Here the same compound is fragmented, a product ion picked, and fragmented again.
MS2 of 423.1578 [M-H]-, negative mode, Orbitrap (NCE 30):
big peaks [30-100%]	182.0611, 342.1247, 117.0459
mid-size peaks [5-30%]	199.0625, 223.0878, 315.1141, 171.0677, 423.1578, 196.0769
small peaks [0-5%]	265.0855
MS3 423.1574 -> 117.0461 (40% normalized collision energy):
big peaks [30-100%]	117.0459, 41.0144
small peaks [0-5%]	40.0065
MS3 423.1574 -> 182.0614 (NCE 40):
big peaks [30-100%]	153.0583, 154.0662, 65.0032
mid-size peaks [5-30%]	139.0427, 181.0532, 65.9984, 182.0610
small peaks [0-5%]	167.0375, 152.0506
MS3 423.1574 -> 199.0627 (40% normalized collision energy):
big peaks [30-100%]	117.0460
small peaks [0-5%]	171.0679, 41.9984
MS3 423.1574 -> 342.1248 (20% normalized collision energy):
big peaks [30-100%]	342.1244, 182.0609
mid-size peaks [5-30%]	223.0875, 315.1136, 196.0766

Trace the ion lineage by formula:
C24H19N6O2- -(C17H14N4O2)-> C7H5N2-
C24H19N6O2- -(C14H12N2O)-> C10H7N4O-
FORMULA	C24H20N6O2
SMILES	Cc1ccc(-c2cc(C(=O)NCc3nncn3-c3ccccc3)c3c(C)noc3n2)cc1
